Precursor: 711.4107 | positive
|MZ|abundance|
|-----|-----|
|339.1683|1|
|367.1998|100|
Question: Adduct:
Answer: [2M+Na]+
Question: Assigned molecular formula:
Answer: C20H28N2O3
Question: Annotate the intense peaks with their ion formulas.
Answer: 367.1998 C20H28N2NaO3+
Question: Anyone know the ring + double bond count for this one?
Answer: 8
Question: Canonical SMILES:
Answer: CCOC(=O)N1CCCC(C(=O)NCC2(c3ccccc3)CCC2)C1
Question: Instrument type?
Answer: Bruker timsTOF Pro 2
Question: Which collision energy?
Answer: stepped 20/40/60 eV
Question: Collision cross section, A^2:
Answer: 268.5
